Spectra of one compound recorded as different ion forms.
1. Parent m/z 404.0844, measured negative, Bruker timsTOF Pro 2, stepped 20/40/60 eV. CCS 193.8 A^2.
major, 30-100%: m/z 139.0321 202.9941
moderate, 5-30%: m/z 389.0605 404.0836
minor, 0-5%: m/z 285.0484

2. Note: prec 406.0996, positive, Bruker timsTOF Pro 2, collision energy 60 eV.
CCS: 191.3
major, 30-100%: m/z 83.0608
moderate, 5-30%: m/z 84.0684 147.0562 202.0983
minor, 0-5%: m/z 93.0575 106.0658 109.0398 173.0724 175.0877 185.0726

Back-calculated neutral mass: 405.0917 from 404.0844 as [M-H]-, 405.0923 from 406.0996 as [M+H]+.
FORMULA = C19H20ClN3O3S
FRAGMENTS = from the [M-H]- precursor, 389.0605 C18H16ClN3O3S-, 202.9941 C8H8ClO2S-, 139.0321 C8H8Cl-
SMILES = Cc1cc(S(=O)(=O)Nc2c(C)n(C)n(-c3ccccc3)c2=O)c(C)cc1Cl
NAME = 4-chloro-N-(1,5-dimethyl-3-oxo-2-phenyl-2,3-dihydro-1H-pyrazol-4-yl)-2,5-dimethylbenzene-1-sulfonamide
